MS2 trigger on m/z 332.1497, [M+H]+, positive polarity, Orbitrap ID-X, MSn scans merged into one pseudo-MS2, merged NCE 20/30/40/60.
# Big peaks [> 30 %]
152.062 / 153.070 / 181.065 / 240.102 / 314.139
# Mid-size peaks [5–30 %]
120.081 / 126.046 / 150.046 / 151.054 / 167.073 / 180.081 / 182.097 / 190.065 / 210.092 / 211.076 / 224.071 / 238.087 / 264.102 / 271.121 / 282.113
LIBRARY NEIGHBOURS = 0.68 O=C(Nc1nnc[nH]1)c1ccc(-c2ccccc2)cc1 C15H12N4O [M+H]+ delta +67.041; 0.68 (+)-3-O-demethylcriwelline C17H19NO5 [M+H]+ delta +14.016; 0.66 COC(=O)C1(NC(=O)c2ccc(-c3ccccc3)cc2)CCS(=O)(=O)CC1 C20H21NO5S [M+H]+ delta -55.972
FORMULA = C18H21NO5
NP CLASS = Alkaloids > Tyrosine alkaloids > Amarylidaceae alkaloids
NAME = Tazettine
SMILES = C1C(OC)C=CC23c4cc5c(cc4COC2(O)CN(C)C13)OCO5
